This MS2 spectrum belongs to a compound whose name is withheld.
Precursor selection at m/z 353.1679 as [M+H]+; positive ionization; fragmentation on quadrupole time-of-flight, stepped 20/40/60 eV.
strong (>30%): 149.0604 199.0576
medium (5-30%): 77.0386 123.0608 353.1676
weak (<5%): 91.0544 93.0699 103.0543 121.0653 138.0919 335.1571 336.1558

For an [M+H]+ ion, the uncharged species has mass 353.1679 - 1.0073 = 352.1606 Da.
Of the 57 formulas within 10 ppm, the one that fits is C18H22F2N2O3 (+2.2 ppm, RDBE 8).
Fragments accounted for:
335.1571 C18H21F2N2O2+, loss of water (H2O)
199.0576 C10H9F2O2+, loss of C8H14N2O
138.0919 C8H12NO+, loss of C10H11F2NO2
123.0608 C8H8F+, loss of C10H15FN2O3
121.0653 C8H9O+, loss of C10H14F2N2O2
103.0543 C8H7+, loss of C10H16F2N2O3
91.0544 C7H7+, loss of C11H16F2N2O3
77.0386 C6H5+, loss of C12H18F2N2O3; phenyl
Identity: 4-(difluoromethoxy)-3,5-dimethyl-N-{6-oxo-5-azaspiro[3.5]nonan-9-yl}benzamide, C18H22F2N2O3, structure c1(C)cc(C(=O)NC2CCC(=O)NC23CCC3)cc(C)c1OC(F)F.
